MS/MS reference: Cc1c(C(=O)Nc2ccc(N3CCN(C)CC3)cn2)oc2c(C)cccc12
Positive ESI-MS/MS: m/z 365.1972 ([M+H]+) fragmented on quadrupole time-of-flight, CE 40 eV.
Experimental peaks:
70.065 11
97.077 13
119.086 12
133.076 17
135.092 10
147.083 17
148.087 44
161.095 10
162.066 11
173.060 100
176.119 36
191.129 12
219.124 23
290.129 10
347.187 40
365.197 11
